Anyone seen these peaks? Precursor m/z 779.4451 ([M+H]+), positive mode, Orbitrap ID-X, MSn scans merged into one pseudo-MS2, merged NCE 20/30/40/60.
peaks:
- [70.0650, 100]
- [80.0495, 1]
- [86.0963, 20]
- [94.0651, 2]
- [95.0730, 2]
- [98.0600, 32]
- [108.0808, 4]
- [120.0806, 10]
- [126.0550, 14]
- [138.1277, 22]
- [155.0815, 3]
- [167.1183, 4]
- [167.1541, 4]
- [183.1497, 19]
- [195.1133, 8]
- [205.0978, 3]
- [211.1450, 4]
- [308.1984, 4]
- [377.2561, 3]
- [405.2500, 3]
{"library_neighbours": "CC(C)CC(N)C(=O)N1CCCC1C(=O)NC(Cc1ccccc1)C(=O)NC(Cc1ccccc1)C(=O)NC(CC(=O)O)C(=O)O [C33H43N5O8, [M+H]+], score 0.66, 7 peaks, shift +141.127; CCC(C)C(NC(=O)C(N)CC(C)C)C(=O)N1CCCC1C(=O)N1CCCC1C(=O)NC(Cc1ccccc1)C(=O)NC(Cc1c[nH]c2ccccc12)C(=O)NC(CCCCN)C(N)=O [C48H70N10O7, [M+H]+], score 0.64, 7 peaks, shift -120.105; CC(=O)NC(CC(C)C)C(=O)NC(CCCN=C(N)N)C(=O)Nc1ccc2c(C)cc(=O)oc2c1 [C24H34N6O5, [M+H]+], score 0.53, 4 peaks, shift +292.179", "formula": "C40H58N8O8", "diagnostic_ions": "120.0806 = phenylalanine immonium; 86.0963 = leucine/isoleucine immonium; 70.0650 = pyrrolinium (proline/pyrrolidine immonium)", "class": "Organic acids and derivatives > Carboxylic acids and derivatives > Amino acids, peptides, and analogues", "groups": "lactam, benzene ring, pyrrolidine", "smiles": "CCC(C)C1NC(=O)C2CCCN2C(=O)C2CCCN2C(=O)C2CCCN2C(=O)C(CC(C)C)NC(=O)CNC(=O)CNC(=O)C(Cc2ccccc2)NC1=O", "name": "Heterophyllin B", "reported_from": "Pseudostellaria heterophylla, Stellaria palustris"}
